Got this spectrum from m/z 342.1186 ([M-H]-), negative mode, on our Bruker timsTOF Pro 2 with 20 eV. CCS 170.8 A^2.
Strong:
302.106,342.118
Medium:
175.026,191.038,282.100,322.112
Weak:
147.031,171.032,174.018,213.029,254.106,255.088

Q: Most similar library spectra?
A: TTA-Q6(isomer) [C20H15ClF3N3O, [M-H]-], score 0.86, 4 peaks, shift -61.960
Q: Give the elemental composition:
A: C14H16F3N5O2
Q: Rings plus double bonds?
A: 8
Q: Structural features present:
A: amide; pyrazole; pyrimidine; trifluoromethyl
Q: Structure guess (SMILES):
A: O=C(Cn1[nH]cc2c(=O)ncnc1-2)N(CC(F)(F)F)C1CCCC1
